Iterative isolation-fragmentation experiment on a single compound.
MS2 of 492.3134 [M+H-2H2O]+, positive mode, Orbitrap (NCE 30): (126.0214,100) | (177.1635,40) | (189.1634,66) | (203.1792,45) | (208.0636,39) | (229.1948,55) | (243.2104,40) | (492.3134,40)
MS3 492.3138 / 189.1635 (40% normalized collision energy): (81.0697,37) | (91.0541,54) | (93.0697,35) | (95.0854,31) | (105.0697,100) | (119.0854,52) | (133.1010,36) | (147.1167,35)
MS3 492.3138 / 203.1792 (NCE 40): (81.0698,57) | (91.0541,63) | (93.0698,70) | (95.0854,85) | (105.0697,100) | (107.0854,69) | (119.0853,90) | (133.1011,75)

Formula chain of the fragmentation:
C28H46NO4S+, minus C14H25NO4S gives C14H21+
C28H46NO4S+, minus C13H23NO4S gives C15H23+
FORMULA: C28H49NO6S
SMILES: CCC1C(O)C2C3CCC(C(C)CCC(=O)NCCS(=O)(=O)O)C3(C)CCC2C2(C)CCC(O)CC12
NAME: Tauro-Obeticholic acid
